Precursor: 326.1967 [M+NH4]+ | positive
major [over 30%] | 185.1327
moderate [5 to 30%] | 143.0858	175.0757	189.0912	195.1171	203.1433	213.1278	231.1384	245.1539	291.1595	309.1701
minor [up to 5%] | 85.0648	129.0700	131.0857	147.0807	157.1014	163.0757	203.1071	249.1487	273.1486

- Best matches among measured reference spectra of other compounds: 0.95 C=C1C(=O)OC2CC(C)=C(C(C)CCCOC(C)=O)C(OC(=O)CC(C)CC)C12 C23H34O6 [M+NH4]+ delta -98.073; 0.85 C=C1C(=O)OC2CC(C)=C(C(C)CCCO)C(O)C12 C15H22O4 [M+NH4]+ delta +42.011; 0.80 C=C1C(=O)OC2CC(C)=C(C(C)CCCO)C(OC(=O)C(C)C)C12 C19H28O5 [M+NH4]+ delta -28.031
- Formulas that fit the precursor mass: C18H28S2 (-1.2 ppm), C13H20F4N4 (+1.5 ppm), C17H24O5 (+1.6 ppm), C10H21F5N4O (-2.2 ppm); 14 CHNOPSFCl formulas within 5 ppm
- Composition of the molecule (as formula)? C17H24O5
- Peak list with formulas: 231.1384 C15H19O2+; 213.1278 C15H17O+; 203.1433 C14H19O+; 185.1327 C14H17+; 175.0757 C11H11O2+
- How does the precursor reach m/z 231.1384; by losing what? C2H9NO3
- Number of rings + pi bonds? 6
- Class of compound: Terpene lactones
- Which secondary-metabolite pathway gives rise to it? Terpenoids / Sesquiterpenoids / Germacrane sesquiterpenoids
- Enter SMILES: C=C1C(=O)OC2CC(C)=C(C(C)CCCOC(C)=O)C(O)C12
- Identify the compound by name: Inulicin
- Natural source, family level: Asteraceae
- Which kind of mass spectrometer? Orbitrap ID-X
- CE: 20% (normalized)
